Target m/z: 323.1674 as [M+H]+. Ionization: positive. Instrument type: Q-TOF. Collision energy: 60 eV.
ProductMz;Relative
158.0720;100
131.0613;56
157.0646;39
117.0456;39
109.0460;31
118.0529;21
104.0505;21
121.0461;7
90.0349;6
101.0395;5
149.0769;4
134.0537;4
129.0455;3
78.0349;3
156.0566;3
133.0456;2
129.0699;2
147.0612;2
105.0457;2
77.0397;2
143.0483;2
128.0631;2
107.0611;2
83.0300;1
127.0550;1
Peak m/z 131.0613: C8H7N2+. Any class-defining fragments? 109.0460 = fluorobenzyl. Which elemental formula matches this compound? C19H19FN4. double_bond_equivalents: 12. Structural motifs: secondary amine; benzene ring; pyridine; imidazole; aryl fluoride. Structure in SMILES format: Fc1cccc(C2(CNC(c3cccnc3)c3ncc[nH]3)CC2)c1.
